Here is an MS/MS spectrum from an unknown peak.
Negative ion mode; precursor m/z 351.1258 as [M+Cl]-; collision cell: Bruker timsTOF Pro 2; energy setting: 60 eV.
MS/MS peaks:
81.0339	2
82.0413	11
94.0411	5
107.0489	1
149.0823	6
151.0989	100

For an [M+Cl]- ion, the uncharged species has mass 351.1258 - 34.9694 = 316.1564 Da.
Of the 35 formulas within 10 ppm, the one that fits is C13H24N4O3S (-1.6 ppm, RDBE 4).
Explaining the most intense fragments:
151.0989 C7H11N4-, loss of C6H13ClO3S
149.0823 C7H9N4-, loss of C6H15ClO3S
94.0411 C4H4N3-, loss of C9H20ClNO3S
82.0413 C3H4N3-, loss of C10H20ClNO3S
Taken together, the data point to 1-(2-methoxy-3-methylbutanesulfonyl)-3-(4H-1,2,4-triazol-3-yl)piperidine (C13H24N4O3S; COC(CS(=O)(=O)N1CCCC(c2nnc[nH]2)C1)C(C)C).
